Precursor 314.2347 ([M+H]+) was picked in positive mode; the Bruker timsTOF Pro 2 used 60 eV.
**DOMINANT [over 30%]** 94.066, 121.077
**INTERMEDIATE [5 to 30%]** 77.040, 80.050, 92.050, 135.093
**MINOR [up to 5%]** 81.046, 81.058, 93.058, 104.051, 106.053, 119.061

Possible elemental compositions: C15H28FN5O (-1.2 ppm), C18H27N5 (+2.5 ppm), C17H32ClN3 (-3.4 ppm), C17H31NO4 (+6.8 ppm); 6 CHNOPSFCl formulas within 10 ppm. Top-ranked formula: C18H27N5. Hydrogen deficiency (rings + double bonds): 8. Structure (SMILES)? CC(C)n1ncc2c1C(NCc1cccnc1N(C)C)CCC2.
